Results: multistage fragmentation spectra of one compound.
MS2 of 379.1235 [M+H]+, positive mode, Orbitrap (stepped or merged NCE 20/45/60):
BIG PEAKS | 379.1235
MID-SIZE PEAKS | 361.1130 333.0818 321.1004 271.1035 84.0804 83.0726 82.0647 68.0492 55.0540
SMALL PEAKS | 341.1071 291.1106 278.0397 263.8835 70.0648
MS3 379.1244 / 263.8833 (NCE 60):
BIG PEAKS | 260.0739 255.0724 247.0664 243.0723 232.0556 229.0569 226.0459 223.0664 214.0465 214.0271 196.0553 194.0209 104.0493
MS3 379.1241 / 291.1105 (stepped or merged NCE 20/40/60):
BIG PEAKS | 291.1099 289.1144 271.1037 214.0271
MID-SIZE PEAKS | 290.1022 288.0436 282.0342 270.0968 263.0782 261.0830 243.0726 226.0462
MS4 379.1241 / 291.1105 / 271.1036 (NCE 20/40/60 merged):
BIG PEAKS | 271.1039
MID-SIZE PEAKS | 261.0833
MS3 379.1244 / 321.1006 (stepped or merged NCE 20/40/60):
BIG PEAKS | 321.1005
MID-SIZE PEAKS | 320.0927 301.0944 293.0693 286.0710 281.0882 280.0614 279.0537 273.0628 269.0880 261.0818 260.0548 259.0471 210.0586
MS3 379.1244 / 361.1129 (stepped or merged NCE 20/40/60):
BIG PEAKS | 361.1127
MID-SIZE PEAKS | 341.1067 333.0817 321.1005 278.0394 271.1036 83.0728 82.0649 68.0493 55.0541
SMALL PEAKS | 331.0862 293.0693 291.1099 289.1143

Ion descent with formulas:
C17H17F6N2O+, minus CH3F3O gives C16H14F3N2+, minus FH gives C16H13F2N2+
C17H17F6N2O+, minus F2H4O gives C17H13F4N2+
C17H17F6N2O+, minus H2O gives C17H15F6N2+
Q: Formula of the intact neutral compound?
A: C17H16F6N2O
Q: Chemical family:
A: Organoheterocyclic compounds > Quinolines and derivatives > 4-quinolinemethanols
Q: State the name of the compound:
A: mefloquine
Q: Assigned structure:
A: OC(c1cc(C(F)(F)F)nc2c(C(F)(F)F)cccc12)C1CCCCN1
